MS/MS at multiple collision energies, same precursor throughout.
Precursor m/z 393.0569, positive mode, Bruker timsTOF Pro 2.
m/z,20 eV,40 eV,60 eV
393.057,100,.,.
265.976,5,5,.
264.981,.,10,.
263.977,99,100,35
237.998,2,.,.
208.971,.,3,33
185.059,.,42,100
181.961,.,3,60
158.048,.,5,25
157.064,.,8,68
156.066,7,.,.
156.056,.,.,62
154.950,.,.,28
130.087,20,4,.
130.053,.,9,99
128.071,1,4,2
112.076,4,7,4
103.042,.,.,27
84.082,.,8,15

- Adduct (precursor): [M+H]+
- What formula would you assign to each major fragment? 263.977 C10H7BrN3O+, 156.056 C9H6N3+, 154.950 C6H4Br+, 130.087 C6H12NO2+, 84.082 C5H10N+
- Which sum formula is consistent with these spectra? C16H17BrN4O3
- Inferred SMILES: N(C(=O)N1CCC(C(=O)O)CC1)c1cnn(-c2ccccc2Br)c1
